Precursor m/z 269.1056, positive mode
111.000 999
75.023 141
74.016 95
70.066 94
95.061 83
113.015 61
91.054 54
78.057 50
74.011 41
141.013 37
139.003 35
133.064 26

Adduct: [M+H]+
Neutral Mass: 268.0979
Formula: C13H17ClN2O2
Precursor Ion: C13H18ClN2O2+
Smiles: NC1CCN(C(=O)CCOc2cccc(Cl)c2)C1
Instrument: Bruker timsTOF Pro 2
Collision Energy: 60 eV
Ccs: 164.7
